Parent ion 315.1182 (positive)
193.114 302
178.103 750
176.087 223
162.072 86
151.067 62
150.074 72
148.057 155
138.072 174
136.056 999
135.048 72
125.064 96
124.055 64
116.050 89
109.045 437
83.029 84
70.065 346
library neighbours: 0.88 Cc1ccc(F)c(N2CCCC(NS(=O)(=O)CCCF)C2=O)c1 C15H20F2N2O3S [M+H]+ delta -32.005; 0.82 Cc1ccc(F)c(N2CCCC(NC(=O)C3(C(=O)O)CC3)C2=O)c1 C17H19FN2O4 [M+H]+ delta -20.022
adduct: [M+H]+
neutral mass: 314.1100
formula: C14H19FN2O3S
diagnostic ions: 109.045 = fluorobenzyl
rdbe: 6
smiles: CCS(=O)(=O)NC1CCCN(c2cc(C)ccc2F)C1=O
instrument: Bruker timsTOF Pro 2
collision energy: 60 eV
ccs: 168.6
